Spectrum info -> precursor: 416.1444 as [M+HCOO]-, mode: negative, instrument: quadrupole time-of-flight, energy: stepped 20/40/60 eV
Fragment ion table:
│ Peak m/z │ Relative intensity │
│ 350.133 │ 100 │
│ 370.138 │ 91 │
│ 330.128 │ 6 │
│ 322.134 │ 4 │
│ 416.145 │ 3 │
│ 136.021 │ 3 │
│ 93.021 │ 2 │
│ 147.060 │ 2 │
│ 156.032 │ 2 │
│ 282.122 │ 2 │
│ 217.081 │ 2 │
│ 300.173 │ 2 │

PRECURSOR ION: C18H21F3N3O5-
FRAGMENTS: 370.138 C17H19F3N3O3-, 350.133 C17H18F2N3O3-, 136.021 C7H3FNO-
FORMULA: C17H20F3N3O3
SMILES: FC(F)(F)COc1ccc(C(=O)N2CCCC(C(=O)NC3CC3)C2)nc1
